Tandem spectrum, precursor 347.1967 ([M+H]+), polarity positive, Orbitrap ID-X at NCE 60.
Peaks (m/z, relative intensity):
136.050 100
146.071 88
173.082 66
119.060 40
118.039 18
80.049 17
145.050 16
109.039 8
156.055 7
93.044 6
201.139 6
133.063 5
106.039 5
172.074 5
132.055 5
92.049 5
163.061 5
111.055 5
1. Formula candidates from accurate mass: C17H28F2N2OS (+1.1 ppm), C9H24F2N8O4 (+1.6 ppm), C20H22N6 (-3.4 ppm), C14H26F4N2O3 (+4.2 ppm), C12H23FN8O3 (+4.9 ppm); 22 CHNOPSFCl formulas within 5 ppm
2. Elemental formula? C20H22N6
3. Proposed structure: CC(C)(C)c1nc2ccccc2n1C1CN(c2nccn3nccc23)C1
